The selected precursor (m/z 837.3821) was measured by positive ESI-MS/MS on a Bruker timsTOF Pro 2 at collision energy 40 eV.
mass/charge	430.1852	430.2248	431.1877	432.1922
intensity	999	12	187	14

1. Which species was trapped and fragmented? [2M+Na]+
2. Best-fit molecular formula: C22H25N5O3
3. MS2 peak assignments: 430.1852 C22H25N5NaO3+
